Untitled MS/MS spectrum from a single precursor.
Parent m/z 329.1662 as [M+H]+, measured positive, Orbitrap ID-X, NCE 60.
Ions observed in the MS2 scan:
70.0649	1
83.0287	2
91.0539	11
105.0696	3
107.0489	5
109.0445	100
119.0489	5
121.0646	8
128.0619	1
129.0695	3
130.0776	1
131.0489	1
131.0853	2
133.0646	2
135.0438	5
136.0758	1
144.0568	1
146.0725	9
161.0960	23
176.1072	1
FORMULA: C19H21FN2O2
SMILES: C(NC(=O)N1CCC(c2ccc(OC)cc2)C1)c1ccc(F)cc1
NAME: N-[(4-fluorophenyl)methyl]-3-(4-methoxyphenyl)pyrrolidine-1-carboxamide
